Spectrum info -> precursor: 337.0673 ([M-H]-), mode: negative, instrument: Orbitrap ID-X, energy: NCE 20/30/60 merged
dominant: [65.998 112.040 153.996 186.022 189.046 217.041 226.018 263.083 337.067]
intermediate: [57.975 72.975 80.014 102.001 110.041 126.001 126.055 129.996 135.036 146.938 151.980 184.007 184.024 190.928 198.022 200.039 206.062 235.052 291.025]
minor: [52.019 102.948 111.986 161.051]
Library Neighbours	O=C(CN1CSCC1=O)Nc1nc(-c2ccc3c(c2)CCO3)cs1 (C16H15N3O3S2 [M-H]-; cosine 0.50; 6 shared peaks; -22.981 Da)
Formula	C15H15FN2O4S
Precursor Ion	C15H14FN2O4S-
Smiles	c1ccc(F)cc1NC(=O)CN1C(=O)CSC1=CC(=O)OCC
